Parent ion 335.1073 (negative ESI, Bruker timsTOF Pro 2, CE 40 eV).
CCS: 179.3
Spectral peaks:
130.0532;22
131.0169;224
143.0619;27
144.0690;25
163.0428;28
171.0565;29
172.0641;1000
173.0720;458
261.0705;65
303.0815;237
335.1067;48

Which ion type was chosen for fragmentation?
[M-H]-
Which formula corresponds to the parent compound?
C16H20N2O4S
Present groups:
methoxy, aniline nitrogen, sulfonamide, benzene ring
Report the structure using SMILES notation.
COC(CS(=O)(=O)Nc1cccc(-c2ncco2)c1C)C1CC1
Common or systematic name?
2-cyclopropyl-2-methoxy-N-[2-methyl-3-(1,3-oxazol-2-yl)phenyl]ethane-1-sulfonamide
